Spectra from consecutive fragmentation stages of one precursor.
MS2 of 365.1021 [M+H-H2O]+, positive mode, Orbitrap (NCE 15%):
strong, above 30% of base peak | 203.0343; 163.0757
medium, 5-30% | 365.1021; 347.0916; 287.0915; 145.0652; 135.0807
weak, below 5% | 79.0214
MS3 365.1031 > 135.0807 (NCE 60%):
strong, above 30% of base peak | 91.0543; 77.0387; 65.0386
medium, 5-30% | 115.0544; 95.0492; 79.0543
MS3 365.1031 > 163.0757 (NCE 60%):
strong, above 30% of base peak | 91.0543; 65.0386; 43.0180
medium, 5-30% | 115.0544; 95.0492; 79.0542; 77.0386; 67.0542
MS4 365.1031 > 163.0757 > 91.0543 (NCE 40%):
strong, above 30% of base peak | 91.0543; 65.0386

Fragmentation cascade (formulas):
C21H17O6+ -(C12H6O5)-> C9H11O+
C21H17O6+ -(C11H6O4)-> C10H11O2+ -(C3H4O2)-> C7H7+
Question: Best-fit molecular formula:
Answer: C21H18O7
Question: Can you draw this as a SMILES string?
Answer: CC1=CC(CC2(C)OC2COc2c3occc3cc3ccc(=O)oc23)OC1=O
Question: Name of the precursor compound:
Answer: 2',3'-Epoxyindicolactone
